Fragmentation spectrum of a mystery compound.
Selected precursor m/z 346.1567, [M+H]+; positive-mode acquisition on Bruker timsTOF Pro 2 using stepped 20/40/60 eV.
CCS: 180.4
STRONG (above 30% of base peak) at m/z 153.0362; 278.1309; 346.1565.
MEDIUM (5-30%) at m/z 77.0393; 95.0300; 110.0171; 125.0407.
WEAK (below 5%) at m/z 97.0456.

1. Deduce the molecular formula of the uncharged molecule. C18H20FN3O3
2. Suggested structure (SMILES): COc1cc(C(=O)N2CCCC(c3noc(C4CC4)n3)C2)ccc1F
